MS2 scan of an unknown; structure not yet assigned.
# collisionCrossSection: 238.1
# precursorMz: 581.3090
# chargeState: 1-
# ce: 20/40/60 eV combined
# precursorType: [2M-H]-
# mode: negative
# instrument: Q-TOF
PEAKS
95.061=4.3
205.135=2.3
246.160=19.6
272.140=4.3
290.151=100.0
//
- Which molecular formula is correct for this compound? C15H21N3O3
- SMILES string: Cc1nn(C)cc1C(=O)N1C(C(=O)O)CC2CCCCC21
